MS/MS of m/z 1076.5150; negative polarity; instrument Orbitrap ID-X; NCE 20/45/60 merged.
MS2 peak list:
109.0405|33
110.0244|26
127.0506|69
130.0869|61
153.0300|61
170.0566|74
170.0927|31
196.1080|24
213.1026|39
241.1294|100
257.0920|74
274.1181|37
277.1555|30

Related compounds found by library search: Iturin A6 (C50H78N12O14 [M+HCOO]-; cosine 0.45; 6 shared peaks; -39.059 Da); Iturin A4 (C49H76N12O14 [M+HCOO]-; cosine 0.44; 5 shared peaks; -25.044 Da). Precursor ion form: [M-H]-. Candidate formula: C50H71N13O14. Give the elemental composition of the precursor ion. C50H70N13O14-. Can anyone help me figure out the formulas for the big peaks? 277.1555 C15H21N2O3-, 257.0920 C14H13N2O3-, 130.0869 C6H12NO2-. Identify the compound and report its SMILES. N(C(=O)C(N)Cc1ccccc1)C(CCC(N)=O)C(=O)N1CCCC1C(=O)NC(CCC(N)=O)C(=O)NC(CC(N)=O)C(=O)NCC(=O)NC(CCC(N)=O)C(=O)NC(Cc1ccccc1)C(=O)NC(C(=O)O)C(C)CC. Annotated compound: Nucleoprotein (396-404).
